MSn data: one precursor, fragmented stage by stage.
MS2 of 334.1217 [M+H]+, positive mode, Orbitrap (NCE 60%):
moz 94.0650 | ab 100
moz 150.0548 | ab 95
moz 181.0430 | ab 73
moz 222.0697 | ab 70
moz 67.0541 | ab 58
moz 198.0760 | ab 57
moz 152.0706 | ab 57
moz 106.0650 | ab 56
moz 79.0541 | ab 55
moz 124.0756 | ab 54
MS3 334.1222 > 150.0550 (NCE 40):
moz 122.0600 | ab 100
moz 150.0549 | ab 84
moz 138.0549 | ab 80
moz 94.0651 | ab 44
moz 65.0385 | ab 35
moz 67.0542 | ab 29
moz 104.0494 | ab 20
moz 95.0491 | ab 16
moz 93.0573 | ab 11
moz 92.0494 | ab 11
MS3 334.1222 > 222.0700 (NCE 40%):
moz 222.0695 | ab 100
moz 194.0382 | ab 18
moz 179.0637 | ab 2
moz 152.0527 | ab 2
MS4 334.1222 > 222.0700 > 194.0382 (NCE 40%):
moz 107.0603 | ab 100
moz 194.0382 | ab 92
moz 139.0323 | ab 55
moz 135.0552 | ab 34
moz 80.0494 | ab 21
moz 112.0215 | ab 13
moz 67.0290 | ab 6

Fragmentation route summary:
C16H20N3O3S+ -(C8H12N2OS)-> C8H8NO2+
C16H20N3O3S+ -(C6H8O2)-> C10H12N3OS+ -(C2H4)-> C8H8N3OS+
Q: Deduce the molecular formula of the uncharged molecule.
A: C16H19N3O3S
Q: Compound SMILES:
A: O=C(Nc1nc2c(s1)CCCC2)c1coc(C2CCOCC2)n1
